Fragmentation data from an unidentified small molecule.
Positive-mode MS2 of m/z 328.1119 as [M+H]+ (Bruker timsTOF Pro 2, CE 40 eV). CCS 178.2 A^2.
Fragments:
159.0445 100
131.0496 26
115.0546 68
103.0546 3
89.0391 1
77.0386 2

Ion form [M+H]+; neutral M computed as 328.1119 - 1.0073 = 327.1046.
Accurate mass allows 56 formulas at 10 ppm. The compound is C17H17N3O2S (+1.5 ppm, 11 rings plus double bonds).
Fragments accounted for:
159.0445 C10H7O2+, loss of C7H11N3S
131.0496 C9H7O+, loss of C8H11N3OS
115.0546 C9H7+, loss of C8H11N3O2S
Match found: C17H17N3O2S / O=C(C1=Cc2ccccc2OC1)N1CCN(c2nccs2)CC1
